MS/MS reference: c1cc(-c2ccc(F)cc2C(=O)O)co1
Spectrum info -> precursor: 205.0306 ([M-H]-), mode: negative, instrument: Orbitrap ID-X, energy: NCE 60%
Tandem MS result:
[41.003 930]
[111.025 234] C6H4FO-
[113.039 169] C9H5-
[133.045 205] C9H6F-
[135.025 999]
[141.034 95] C10H5O-
[161.040 72] C10H6FO-
